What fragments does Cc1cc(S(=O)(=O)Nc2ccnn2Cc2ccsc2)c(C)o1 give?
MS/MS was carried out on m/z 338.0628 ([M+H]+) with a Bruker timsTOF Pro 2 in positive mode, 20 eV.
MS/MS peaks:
# above 30% of base peak
97.0114
# 5-30%
191.0535 255.0150
# below 5%
84.0564 96.0561 254.0603 338.0637
CCS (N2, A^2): 176.0
